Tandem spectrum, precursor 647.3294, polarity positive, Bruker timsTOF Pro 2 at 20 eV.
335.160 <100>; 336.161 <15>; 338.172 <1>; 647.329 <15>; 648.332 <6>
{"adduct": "[2M+Na]+", "formula": "C16H20N6O"}
